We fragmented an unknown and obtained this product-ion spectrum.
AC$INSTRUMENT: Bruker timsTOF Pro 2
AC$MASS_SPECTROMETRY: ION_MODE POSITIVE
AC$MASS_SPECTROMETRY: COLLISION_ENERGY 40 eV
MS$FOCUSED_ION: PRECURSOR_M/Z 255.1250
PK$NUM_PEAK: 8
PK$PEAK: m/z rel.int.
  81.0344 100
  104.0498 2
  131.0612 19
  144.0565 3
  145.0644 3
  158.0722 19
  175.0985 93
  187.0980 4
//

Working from [M+H]+: M = 255.1250 - 1.0073 = 254.1177 Da.
Candidates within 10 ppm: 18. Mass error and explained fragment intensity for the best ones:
C11H15FN4O2 -0.7 ppm, 99%
C12H19N2O2P -2.7 ppm, 100%
C14H14N4O +3.8 ppm, 100%
C9H20FN2O3P -7.2 ppm, 99%
Coverage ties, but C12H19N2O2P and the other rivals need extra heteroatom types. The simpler C14H14N4O is right (+3.8 ppm; RDBE 10).
Major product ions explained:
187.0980 C10H11N4+, loss of C4H4O
175.0985 C9H11N4+, loss of C5H4O
158.0722 C9H8N3+, loss of C5H7NO
131.0612 C8H7N2+, loss of C6H8N2O
81.0344 C5H5O+, loss of C9H10N4
On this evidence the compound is N4-[(furan-2-yl)methyl]-N2-methylquinazoline-2,4-diamine (C14H14N4O), SMILES CNc1nc(NCc2ccco2)c2ccccc2n1.
